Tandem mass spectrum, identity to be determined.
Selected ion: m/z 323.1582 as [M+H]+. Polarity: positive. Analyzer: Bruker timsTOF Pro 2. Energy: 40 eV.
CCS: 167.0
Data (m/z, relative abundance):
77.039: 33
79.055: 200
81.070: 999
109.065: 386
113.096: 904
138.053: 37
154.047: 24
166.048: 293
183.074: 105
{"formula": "C14H21F3N2O3", "smiles": "COC1(C(=O)N2CC(C(N)=O)C(C(F)(F)F)C2)CCCCC1", "name": "(3S,4S)-1-(1-methoxycyclohexanecarbonyl)-4-(trifluoromethyl)pyrrolidine-3-carboxamide"}
